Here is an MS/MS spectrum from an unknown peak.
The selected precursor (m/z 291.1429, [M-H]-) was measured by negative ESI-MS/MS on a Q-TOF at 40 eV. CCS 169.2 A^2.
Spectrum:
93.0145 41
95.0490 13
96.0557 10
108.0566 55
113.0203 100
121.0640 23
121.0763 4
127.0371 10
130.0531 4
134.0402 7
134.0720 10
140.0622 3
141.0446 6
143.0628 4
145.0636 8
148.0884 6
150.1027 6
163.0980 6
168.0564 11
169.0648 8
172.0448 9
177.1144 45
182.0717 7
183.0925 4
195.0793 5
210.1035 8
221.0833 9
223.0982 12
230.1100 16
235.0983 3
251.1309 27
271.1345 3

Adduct [M-H]- -> M = 291.1429 + 1.0073 = 292.1502 Da
There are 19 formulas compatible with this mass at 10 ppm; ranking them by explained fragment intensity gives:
C15H18F2N4 +0.8 ppm, 89%
C10H21FN6OS +6.9 ppm, 82%
C12H19F3N4O -3.1 ppm, 77%
C8H21N8O2P -8.0 ppm, 74%
C10H16N10O -2.3 ppm, 67%
Most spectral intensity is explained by C15H18F2N4; it sits at +0.8 ppm with RDBE 8.
The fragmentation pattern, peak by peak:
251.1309 C15H15N4-, loss of F2H2
230.1100 C13H13FN3-, loss of C2H4FN
223.0982 C13H11N4-, loss of C2H6F2
177.1144 C9H13N4-, loss of C6H4F2
121.0640 C6H7N3-, loss of C9H10F2N
113.0203 C6H3F2-, loss of C9H14N4
108.0566 C5H6N3-, loss of C10H11F2N
95.0490 C4H5N3-, loss of C11H12F2N
93.0145 C6H2F-, loss of C9H15FN4
What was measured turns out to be Cc1nc(C2CCCCN2Cc2cccc(F)c2F)n[nH]1, i.e. C15H18F2N4.
Stereochemical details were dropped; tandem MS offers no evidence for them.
